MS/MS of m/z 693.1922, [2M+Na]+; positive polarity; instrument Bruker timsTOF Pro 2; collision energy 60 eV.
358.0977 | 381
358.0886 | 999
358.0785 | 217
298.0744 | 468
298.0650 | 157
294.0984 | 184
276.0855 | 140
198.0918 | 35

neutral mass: 335.1005
formula: C16H17NO7
groups: ester; amide; alcohol; benzene ring
smiles: N(C(=O)COc1ccc2ccc(=O)oc2c1)C(CO)COC(C)=O
